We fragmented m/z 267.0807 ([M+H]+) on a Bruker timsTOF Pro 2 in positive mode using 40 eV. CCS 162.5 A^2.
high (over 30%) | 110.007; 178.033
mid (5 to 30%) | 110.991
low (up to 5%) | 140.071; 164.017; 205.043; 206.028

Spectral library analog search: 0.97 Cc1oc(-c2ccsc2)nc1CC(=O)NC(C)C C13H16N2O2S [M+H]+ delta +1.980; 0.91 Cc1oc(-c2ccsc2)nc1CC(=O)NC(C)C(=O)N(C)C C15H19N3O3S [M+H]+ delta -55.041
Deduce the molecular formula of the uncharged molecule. C12H14N2O3S
Key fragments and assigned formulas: 206.028 C10H8NO2S+, 178.033 C9H8NOS+
Annotation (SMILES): Cc1oc(-c2cccs2)nc1CC(=O)NCCO
